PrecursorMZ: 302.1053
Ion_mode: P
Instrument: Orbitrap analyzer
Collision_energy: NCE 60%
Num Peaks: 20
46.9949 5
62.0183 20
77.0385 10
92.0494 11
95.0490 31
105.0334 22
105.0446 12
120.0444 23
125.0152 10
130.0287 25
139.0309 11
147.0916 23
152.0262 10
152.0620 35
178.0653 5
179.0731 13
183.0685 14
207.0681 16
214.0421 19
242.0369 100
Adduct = [M+H]+
Candidate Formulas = C11H21F2NO2S2 (-0.5 ppm), C16H16ClN3O (-0.6 ppm), C13H19NO5S (-1.2 ppm), C9H15F4N5S (-1.3 ppm), C11H13F2N5O3 (-2.1 ppm); 15 CHNOPSFCl formulas within 5 ppm
Formula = C16H16ClN3O
Fragments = 242.0369 C14H9ClNO+, 147.0916 C9H11N2+, 130.0287 C8H4NO+
Rdbe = 10
Smiles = CN1C(=O)c2ccccc2NC(c2ccccc2Cl)N1C
